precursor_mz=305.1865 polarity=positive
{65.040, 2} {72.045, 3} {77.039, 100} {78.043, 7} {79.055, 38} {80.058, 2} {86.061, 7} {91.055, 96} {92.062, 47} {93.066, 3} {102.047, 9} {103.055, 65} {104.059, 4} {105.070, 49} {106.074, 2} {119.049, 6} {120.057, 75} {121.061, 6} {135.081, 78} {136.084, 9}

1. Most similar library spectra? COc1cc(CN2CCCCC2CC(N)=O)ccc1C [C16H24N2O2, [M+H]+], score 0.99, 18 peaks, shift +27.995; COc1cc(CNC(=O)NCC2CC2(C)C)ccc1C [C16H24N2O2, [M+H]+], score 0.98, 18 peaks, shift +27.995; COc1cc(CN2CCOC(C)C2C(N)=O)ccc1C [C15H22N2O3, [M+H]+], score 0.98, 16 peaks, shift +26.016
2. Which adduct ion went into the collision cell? [M+H]+
3. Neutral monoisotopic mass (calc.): 304.1787
4. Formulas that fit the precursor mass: C10H24N8OS (-0.5 ppm), C17H24N2O3 (+1.7 ppm), C15H29O4P (-3.7 ppm), C17H24F4 (-7.2 ppm), C17H27ClF2 (+7.5 ppm); 15 CHNOPSFCl formulas within 10 ppm
5. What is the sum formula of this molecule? C17H24N2O3
6. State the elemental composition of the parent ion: C17H25N2O3+
7. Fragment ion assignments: 135.081 C9H11O+, 91.055 C7H7+, 77.039 C6H5+
8. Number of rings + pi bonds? 7
9. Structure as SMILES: COc1cc(CNC(=O)N2CCOCC2C2CC2)ccc1C
10. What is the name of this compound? 3-cyclopropyl-N-[(3-methoxy-4-methylphenyl)methyl]morpholine-4-carboxamide
11. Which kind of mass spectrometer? Bruker timsTOF Pro 2
12. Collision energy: 60 eV
13. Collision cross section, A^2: 175.9
